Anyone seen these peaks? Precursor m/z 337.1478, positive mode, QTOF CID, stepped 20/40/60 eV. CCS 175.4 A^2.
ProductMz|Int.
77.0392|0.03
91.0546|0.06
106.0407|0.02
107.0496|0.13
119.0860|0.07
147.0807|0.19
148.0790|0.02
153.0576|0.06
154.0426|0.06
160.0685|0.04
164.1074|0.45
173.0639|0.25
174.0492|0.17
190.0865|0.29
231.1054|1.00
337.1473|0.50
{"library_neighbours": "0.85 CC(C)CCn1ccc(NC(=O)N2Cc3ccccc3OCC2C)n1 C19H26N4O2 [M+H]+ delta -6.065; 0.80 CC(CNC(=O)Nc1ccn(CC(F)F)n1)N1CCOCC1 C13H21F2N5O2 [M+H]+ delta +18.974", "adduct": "[M+H]+", "neutral_mass": "336.1398", "formula": "C16H18F2N4O2", "diagnostic_ions": "91.0546 = benzyl/tropylium", "smiles": "CC1COc2ccccc2CN1C(=O)Nc1ccn(CC(F)F)n1"}
